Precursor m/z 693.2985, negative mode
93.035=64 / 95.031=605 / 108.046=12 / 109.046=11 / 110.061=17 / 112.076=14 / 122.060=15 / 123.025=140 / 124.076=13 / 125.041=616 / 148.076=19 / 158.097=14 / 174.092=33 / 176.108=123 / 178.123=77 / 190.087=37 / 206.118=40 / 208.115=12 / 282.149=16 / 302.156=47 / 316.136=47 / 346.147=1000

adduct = [2M-H]-
formula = C19H22FNO4
fragments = 176.108 C11H14NO-; 125.041 C7H6FO-; 123.025 C7H4FO-
groups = carboxylic acid; amide; benzene ring; piperidine; aryl fluoride
smiles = O=C(O)C12CC(C(=O)N3CCC(OCc4ccc(F)cc4)CC3)(C1)C2
instrument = Bruker timsTOF Pro 2
collision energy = 60 eV
ccs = 282.7
